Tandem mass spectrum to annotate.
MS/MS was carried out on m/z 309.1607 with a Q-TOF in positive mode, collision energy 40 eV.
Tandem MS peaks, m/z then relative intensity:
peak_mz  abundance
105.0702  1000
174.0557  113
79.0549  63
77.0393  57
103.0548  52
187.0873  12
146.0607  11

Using [M+H]+, the arithmetic 309.1607 - 1.0073 gives 308.1534 Da for M.
With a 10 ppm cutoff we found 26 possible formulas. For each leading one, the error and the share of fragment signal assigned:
C16H21FN2O3 -0.6 ppm, 100%
C12H20N8S +0.8 ppm, 100%
C19H20N2O2 +3.1 ppm, 100%
C14H21ClN6 +5.8 ppm, 100%
C16H24N2O2S -7.9 ppm, 100%
In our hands C19H20N2O2 and C12H20N8S covered the product ions equally; we went with C19H20N2O2 (+3.1 ppm, RDBE 11).
What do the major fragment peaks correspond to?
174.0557 C10H8NO2+, loss of C9H13N
105.0702 C8H9+, loss of C11H12N2O2
103.0548 C8H7+, loss of C11H14N2O2
79.0549 C6H7+, loss of C13H14N2O2
77.0393 C6H5+, loss of C13H16N2O2; phenyl
Likely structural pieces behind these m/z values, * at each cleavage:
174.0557 *C(=O)c1ccc2c(c1)CCC(=O)N2
105.0702 *Cc1ccc(C)cc1
103.0548 *Cc1ccc(C)cc1
79.0549 *c1ccc(*)cc1
The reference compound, Cc1ccc(CN(C)C(=O)c2ccc3c(c2)CCC(=O)N3)cc1, has the formula C19H20N2O2.
